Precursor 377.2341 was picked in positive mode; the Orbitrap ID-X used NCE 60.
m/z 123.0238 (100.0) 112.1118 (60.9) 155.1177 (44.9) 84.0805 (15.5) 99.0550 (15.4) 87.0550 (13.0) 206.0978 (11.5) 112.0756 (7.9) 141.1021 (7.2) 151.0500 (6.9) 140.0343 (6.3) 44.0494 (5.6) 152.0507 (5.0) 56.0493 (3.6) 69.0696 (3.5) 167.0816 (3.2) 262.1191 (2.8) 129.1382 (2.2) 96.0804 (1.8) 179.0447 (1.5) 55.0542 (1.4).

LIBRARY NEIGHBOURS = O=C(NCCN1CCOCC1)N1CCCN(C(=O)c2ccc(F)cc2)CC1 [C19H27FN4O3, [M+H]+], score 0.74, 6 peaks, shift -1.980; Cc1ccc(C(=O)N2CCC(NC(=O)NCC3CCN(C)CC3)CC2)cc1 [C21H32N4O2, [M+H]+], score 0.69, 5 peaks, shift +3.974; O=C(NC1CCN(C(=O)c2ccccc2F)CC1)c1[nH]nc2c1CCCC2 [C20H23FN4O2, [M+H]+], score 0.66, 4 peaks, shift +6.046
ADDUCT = [M+H]+
FORMULA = C20H29FN4O2
SMILES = O=C(NCCN1CCCCC1)NC1CCN(C(=O)c2ccccc2F)CC1
